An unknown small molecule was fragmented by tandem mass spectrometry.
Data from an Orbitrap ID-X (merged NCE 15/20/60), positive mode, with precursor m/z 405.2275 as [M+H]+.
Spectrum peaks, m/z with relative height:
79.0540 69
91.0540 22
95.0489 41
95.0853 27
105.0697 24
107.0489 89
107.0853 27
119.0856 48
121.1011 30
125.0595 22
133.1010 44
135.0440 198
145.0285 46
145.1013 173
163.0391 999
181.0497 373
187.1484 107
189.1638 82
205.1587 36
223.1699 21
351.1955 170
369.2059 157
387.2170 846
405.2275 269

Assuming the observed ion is [M+H]+, M is 405.2275 - 1.0073 = 404.2202 Da.
41 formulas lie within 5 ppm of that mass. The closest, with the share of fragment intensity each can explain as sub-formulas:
C23H32O6 +0.8 ppm, 91%
C16H32N6O4S -0.9 ppm, 67%
C21H34F2O3S +1.4 ppm, 67%
In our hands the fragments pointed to C23H32O6: +0.8 ppm, RDBE 8.
With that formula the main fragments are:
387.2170 C23H31O5+, loss of water (H2O)
181.0497 C9H9O4+, loss of C14H24O2
163.0391 C9H7O3+, loss of C14H26O3
145.1013 C11H13+, loss of C12H20O6
135.0440 C8H7O2+, loss of C15H26O4
Structural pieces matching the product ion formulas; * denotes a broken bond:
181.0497 *Cc1c(O)cc(CO)c(C=O)c1O*
163.0391 *Cc1c(O)cc(CO)c(C=O)c1*
Structure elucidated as C1(O)C(O)CC2(C)C(CCC(C)C23Cc2c(O)cc(CO)c(C=O)c2O3)C1(C)C; its formula is C23H32O6.
What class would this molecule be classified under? Benzofurans
Where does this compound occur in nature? Stachybotrys chartarum
